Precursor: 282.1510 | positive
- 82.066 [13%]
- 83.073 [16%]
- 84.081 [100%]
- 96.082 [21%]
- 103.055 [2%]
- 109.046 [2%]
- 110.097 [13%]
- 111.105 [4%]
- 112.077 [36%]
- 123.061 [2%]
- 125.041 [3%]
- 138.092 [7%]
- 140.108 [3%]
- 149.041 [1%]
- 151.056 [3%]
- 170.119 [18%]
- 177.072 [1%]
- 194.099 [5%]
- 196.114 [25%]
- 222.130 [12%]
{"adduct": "[M+H]+", "neutral_mass": "281.1427", "candidate_formulas": "C12H21F2NO4 (-0.5 ppm), C10H24ClN5S (-1.3 ppm), C15H20FNO3 (+3.6 ppm), C13H17F2N5 (-5.3 ppm), C8H23N7S2 (-6.8 ppm); 17 CHNOPSFCl formulas within 10 ppm", "formula": "C15H20FNO3", "fragments": "196.114 C11H15FNO+; 170.119 C9H16NO2+; 112.077 C6H10NO+; 96.082 C6H10N+; 84.081 C5H10N+", "smiles": "COC(C)C(=O)N1CCCC1COc1ccc(F)cc1", "name": "1-{2-[(4-fluorophenoxy)methyl]pyrrolidin-1-yl}-2-methoxypropan-1-one", "instrument": "Bruker timsTOF Pro 2", "collision_energy": "40 eV"}
